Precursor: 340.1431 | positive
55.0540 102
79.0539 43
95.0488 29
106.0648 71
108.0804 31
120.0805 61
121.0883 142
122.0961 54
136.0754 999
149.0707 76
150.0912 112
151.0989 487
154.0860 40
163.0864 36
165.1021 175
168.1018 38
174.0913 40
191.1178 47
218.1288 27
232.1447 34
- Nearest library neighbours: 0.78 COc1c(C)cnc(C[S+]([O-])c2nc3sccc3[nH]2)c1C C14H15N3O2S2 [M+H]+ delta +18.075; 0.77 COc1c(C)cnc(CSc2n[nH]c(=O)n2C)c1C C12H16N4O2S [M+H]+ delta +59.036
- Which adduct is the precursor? [M+H]+
- Molecular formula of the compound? C14H21N5O3S
- For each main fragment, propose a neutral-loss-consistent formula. 150.0912 C9H12NO+; 136.0754 C8H10NO+; 122.0961 C8H12N+; 121.0883 C8H11N+; 120.0805 C8H10N+; 108.0804 C7H10N+; 106.0648 C7H8N+
- Functional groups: sulfone, methoxy, pyridine
- Structural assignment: COc1c(C)cnc(Cn2nnc(C(C)(C)S(C)(=O)=O)n2)c1C
- Compound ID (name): 2-{[5-(2-methanesulfonylpropan-2-yl)-2H-1,2,3,4-tetrazol-2-yl]methyl}-4-methoxy-3,5-dimethylpyridine
- MS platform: Orbitrap ID-X
- Energy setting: 60% (normalized)
